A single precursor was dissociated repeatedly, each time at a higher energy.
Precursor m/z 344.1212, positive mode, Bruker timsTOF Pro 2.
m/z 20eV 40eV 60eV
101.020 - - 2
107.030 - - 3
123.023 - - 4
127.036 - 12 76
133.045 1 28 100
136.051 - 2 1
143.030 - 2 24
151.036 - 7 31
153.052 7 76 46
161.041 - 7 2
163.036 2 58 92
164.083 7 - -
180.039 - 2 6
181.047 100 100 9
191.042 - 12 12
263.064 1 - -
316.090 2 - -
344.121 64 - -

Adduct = [M+H]+
Fragments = 191.042 C10H5F2N2+; 153.052 C9H7F2+; 151.036 C9H5F2+; 133.045 C9H6F+; 127.036 C7H5F2+
Formula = C18H15F2N3O2
Smiles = Fc1ccc(C2CC2c2nc(-c3coc(C4CCC4)n3)no2)c(F)c1
Name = rac-3-(2-cyclobutyl-1,3-oxazol-4-yl)-5-[(1R,2R)-2-(2,4-difluorophenyl)cyclopropyl]-1,2,4-oxadiazole
